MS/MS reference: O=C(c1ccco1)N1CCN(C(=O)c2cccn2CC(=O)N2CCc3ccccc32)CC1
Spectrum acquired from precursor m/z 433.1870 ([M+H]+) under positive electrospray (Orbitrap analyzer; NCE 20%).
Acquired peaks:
30-100%: [253.097 314.114]
5-30%: [286.119]
